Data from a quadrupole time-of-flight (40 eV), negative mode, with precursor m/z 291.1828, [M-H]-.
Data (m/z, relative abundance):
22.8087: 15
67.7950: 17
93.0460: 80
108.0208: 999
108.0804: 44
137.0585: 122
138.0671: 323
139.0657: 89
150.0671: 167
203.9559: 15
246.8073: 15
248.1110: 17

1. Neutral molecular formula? C15H24N4O2
2. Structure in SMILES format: CCC(=O)Nc1cnn(CC2CCCCN2C(=O)CC)c1
3. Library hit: N-{1-[(1-propanoylpiperidin-2-yl)methyl]-1H-pyrazol-4-yl}propanamide
